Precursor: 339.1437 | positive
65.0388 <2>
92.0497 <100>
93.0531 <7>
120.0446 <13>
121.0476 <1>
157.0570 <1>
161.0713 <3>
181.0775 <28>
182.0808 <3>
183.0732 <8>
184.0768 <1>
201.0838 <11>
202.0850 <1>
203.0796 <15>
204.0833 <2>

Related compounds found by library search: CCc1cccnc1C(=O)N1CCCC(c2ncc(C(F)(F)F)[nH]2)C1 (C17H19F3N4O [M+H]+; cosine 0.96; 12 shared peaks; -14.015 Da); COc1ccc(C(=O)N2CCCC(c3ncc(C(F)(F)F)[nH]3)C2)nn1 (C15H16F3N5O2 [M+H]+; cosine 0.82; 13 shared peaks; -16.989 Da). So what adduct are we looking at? [M+H]+. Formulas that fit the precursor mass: C16H17F3N4O (+2.9 ppm), C14H14N10O (+3.6 ppm), C10H19F5N4O3 (-3.9 ppm), C15H21F3O5 (+6.8 ppm), C13H21F3N4OS (-7.1 ppm); 56 CHNOPSFCl formulas within 10 ppm. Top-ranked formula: C16H17F3N4O. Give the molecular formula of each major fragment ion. 203.0796 C9H10F3N2+, 183.0732 C9H9F2N2+, 161.0713 C9H9N2O+, 120.0446 C7H6NO+, 92.0497 C6H6N+. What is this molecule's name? 3-methyl-2-{3-[5-(trifluoromethyl)-1H-imidazol-2-yl]piperidine-1-carbonyl}pyridine. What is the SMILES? Cc1cccnc1C(=O)N1CCCC(c2ncc(C(F)(F)F)[nH]2)C1. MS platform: Bruker timsTOF Pro 2. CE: 40 eV. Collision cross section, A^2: 168.5.
